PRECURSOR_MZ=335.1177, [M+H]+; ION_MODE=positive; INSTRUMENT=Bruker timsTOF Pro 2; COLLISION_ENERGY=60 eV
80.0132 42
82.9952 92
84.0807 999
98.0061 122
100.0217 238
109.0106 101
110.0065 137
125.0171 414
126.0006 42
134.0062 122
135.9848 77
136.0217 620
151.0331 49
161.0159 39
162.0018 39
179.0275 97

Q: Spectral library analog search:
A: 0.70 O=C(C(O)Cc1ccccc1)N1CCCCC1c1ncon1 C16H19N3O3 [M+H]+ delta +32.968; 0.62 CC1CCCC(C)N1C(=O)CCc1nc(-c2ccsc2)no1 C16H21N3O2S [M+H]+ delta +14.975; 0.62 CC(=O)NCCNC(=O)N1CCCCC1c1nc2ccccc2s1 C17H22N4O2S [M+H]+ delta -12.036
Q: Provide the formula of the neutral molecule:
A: C15H18N4O3S
Q: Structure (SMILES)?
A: O=C(CCc1nc(-c2ccsc2)no1)NC1CCCCNC1=O
